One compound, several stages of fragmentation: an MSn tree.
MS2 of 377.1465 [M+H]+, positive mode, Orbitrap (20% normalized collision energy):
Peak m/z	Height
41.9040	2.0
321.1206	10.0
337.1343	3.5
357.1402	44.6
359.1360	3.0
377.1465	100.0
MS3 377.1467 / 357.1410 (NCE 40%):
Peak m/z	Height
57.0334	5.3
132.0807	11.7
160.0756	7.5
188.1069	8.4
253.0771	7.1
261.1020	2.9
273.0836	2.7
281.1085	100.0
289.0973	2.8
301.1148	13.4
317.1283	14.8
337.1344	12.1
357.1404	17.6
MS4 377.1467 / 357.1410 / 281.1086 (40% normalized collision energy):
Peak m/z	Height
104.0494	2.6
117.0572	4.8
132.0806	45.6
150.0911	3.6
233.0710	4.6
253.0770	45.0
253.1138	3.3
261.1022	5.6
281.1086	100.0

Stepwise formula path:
C20H20F3N2O2+, minus FH gives C20H19F2N2O2+, minus C3H5FO gives C17H14FN2O+
1. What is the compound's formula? C20H19F3N2O2
2. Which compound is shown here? N-(1-propanoyl-1,2,3,4-tetrahydroquinolin-7-yl)-2-(trifluoromethyl)benzamide
3. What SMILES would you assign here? CCC(=O)N1CCCc2ccc(NC(=O)c3ccccc3C(F)(F)F)cc21
